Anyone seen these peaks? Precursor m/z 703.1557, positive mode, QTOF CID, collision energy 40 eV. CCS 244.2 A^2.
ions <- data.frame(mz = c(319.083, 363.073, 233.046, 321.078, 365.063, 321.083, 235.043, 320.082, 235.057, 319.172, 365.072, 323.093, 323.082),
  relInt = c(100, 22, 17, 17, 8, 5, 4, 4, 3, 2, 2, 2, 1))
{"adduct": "[2M+Na]+", "formula": "C15H17ClN2O5", "precursor_ion": "C30H34Cl2N4NaO10+"}
